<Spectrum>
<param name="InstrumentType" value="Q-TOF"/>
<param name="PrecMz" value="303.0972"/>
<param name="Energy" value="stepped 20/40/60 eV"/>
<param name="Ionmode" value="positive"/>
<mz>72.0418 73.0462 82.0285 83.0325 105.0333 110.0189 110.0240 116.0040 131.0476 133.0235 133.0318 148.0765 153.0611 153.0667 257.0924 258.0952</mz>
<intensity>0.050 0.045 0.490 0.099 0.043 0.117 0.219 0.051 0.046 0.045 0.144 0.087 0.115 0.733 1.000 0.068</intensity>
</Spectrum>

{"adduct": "[M+H]+", "neutral_mass": "302.0903", "precursor_ion": "C15H15N2O5+", "fragments": "257.0924 C14H13N2O3+; 153.0667 C7H9N2O2+; 82.0285 C4H4NO+", "neutral_losses": "CH2O2 (formic acid (or H2O + CO)) to 257.0924", "formula": "C15H14N2O5", "rdbe": "10", "groups": "carboxylic acid; amide; benzene ring", "smiles": "Cc1cc(C(=O)N2CCOc3ccccc3C2C(=O)O)on1"}
